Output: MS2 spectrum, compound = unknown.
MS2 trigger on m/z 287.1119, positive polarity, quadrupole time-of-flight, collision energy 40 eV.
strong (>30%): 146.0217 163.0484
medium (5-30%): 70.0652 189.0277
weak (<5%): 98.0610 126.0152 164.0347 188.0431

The [M+H]+ assignment implies a neutral mass of 287.1119 - 1.0073 = 286.1046 Da.
Formula: C12H13F3N4O, +1.7 ppm, RDBE 7 (one of 33 candidates at 10 ppm).
Breaking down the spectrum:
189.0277 C7H4F3N2O+, loss of C5H10N2
163.0484 C6H6F3N2+, loss of C6H8N2O
146.0217 C6H3F3N+, loss of C6H11N3O
70.0652 C4H8N+, loss of C8H6F3N3O
Annotation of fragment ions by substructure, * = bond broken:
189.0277 *C(=O)Nc1cc(C(F)(F)F)ccn1
163.0484 *Nc1cc(C(F)(F)F)ccn1
146.0217 *c1cc(C(F)(F)F)ccn1
70.0652 *C(C)(C)C#N
The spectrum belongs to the C12H13F3N4O compound CC(C)(C#N)CNC(=O)Nc1cc(C(F)(F)F)ccn1.
